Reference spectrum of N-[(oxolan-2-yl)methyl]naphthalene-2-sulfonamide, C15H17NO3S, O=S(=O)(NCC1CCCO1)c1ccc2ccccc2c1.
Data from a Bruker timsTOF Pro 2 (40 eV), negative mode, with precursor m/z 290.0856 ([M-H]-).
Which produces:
mz_values: [142.0660,127.0552,191.0152]
intensity_values: [100,19,13]
label: [null,"C10H7-",null]
